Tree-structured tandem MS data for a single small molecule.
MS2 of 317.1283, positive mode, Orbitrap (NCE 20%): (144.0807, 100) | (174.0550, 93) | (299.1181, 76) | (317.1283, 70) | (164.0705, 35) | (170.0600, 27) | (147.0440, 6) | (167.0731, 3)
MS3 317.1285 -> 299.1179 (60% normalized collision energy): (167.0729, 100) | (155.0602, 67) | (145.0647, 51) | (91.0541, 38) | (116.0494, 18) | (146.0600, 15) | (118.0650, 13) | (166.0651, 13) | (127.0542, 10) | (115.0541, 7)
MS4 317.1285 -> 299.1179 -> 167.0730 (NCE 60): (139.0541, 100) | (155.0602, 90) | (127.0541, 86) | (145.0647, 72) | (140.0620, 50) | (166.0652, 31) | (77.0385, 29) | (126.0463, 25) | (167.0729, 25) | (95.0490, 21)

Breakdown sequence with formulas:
C20H17N2O2+ -(H2O)-> C20H15N2O+ -(C8H6NO)-> C12H9N+
Identify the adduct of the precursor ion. [M+H]+
Q: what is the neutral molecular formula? C20H16N2O2
Top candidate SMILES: Cc1ccc2onc(CC(=O)Nc3ccc4ccccc4c3)c2c1
Known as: 2-(5-methyl-1,2-benzisoxazol-3-yl)-N-(2-naphthyl)acetamide
